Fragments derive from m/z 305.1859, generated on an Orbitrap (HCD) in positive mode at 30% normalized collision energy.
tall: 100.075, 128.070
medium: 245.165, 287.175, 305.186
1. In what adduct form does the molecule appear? [M+H]+
2. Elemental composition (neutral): C17H24N2O3
3. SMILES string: CCN1CCOC(CC(=O)Nc2ccc(C(C)C)cc2)C1=O
4. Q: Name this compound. 2-(4-ethyl-3-oxo-2-morpholinyl)-N-(4-isopropylphenyl)acetamide
